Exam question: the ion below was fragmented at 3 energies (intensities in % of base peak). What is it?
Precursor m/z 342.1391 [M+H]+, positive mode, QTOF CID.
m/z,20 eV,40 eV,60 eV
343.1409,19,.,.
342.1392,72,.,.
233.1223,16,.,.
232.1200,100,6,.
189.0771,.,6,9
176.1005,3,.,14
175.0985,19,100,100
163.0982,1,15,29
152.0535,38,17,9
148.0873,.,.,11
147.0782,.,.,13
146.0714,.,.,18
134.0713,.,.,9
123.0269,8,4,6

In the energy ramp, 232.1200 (C11H14N5O+) starts as the base peak and 175.0985 (C9H11N4+) ends as it.
{"fragments": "232.1200 C11H14N5O+; 175.0985 C9H11N4+; 163.0982 C8H11N4+; 152.0535 C8H10NS+; 148.0873 C8H10N3+; 146.0714 C8H8N3+", "formula": "C17H19N5OS", "smiles": "Cc1nn(C)c2ncc(NC(=O)CN3CCc4sccc4C3)cc12"}
